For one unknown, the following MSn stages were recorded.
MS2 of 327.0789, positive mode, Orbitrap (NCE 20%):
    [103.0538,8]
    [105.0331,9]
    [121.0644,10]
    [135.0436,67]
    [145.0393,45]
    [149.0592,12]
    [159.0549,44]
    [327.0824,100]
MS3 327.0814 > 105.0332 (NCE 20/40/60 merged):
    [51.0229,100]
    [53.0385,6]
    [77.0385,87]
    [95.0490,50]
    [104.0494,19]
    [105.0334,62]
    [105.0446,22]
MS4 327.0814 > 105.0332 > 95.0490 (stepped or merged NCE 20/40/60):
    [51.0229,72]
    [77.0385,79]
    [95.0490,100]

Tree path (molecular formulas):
C17H15N2O3S+ -(C10H10N2O2S)-> C7H5O+
- Determine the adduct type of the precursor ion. [M+H]+
- Proposed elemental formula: C17H14N2O3S
- Connectivity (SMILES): Cc1ccc(O)c(C(=O)CSc2nnc(-c3ccccc3)o2)c1
